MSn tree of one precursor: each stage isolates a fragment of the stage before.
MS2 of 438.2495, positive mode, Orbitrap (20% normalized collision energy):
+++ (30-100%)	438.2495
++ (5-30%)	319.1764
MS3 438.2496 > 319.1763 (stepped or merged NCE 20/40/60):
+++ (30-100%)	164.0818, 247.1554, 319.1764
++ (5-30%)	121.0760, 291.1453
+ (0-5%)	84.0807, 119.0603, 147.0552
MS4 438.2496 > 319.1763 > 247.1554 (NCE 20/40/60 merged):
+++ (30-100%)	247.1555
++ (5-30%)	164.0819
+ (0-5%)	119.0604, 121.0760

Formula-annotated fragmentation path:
C24H32N5O3+ -(C8H9N)-> C16H23N4O3+ -(C3H4O2)-> C13H19N4O+
State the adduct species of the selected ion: [M+H]+
So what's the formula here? C24H31N5O3
Suggested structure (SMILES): CCOC(=O)N1CCC(NC(=O)c2ccnc(N3CCNC(c4ccccc4)C3)c2)CC1
Name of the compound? ETHYL 4-[2-(3-PHENYLPIPERAZIN-1-YL)PYRIDINE-4-AMIDO]PIPERIDINE-1-CARBOXYLATE
